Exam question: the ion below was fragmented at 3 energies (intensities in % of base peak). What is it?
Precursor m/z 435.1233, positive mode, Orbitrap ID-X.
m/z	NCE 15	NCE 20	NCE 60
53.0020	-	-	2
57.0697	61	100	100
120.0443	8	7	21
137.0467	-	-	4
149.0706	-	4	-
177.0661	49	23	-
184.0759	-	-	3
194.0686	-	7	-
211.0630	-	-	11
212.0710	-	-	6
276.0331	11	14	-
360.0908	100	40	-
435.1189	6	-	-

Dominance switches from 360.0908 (C18H18NO5S+) to 57.0697 (C4H9+) across the collision energy range.
1. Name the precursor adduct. [M+H]+
2. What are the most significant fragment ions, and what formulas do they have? 360.0908 C18H18NO5S+; 276.0331 C13H10NO4S+; 177.0661 C9H9N2O2+; 120.0443 C7H6NO+; 57.0697 C4H9+
3. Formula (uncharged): C20H22N2O7S
4. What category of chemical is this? Benzenoids > Benzene and substituted derivatives > Benzoic acids and derivatives
5. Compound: Sivelestat
6. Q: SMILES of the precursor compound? CC(C)(C)C(=O)Oc1ccc(S(=O)(=O)Nc2ccccc2C(=O)NCC(=O)O)cc1
